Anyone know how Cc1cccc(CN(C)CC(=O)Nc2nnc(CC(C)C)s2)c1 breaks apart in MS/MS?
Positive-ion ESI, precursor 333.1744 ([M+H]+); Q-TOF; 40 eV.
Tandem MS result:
abundant [>30%]	105.0701 [C8H9+]
less abundant [5-30%]	148.1125 [C10H14N+]
low abundance [<5%]	158.0748 [C6H12N3S+], 79.0538 [C6H7+]
CCS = 188.3
